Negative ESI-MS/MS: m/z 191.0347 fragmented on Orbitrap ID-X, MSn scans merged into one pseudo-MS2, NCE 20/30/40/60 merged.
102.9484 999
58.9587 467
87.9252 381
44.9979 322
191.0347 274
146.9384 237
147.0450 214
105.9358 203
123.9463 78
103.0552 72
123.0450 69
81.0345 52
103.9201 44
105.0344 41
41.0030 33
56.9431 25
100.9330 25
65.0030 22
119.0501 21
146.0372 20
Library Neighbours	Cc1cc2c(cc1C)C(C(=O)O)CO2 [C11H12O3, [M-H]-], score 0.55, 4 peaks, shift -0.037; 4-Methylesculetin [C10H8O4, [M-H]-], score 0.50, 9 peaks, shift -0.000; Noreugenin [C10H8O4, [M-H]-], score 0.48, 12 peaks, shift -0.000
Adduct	[M-H]-
Neutral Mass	192.0423
Candidate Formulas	C8H10F2OS (-0.3 ppm), C10H8O4 (-1.5 ppm), C5H9ClN4O2 (+3.0 ppm)
Formula	C10H8O4
Class	Hydroxycoumarins
Smiles	Cc1cc(=O)oc2cc(O)cc(O)c12
Name	5,7-DIHYDROXY-4-METHYLCOUMARIN
